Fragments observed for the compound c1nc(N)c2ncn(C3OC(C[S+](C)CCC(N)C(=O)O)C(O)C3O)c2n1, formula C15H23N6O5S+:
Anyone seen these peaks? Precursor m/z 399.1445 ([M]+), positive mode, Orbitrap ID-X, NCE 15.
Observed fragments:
m/z         norm. int.
399.1445    44
298.0969    273
264.0896    96
250.0931    1000
136.0615    158
102.0547    96
